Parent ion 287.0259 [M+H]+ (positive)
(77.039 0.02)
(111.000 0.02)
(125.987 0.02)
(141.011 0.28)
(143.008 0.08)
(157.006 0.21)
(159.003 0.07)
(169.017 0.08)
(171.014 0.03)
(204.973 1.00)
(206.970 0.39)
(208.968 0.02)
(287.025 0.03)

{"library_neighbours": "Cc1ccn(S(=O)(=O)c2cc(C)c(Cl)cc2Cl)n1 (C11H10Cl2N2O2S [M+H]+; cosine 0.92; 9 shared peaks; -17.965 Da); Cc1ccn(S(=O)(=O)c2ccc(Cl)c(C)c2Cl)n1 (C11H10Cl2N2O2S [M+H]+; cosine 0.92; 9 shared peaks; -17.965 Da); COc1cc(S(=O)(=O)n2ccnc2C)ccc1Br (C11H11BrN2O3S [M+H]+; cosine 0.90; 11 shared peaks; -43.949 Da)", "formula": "C11H11ClN2O3S", "fragments": "204.973 C7H6ClO3S+", "smiles": "COc1cc(S(=O)(=O)n2ccc(C)n2)ccc1Cl", "instrument": "Bruker timsTOF Pro 2", "collision_energy": "20 eV", "ccs": "159.8"}
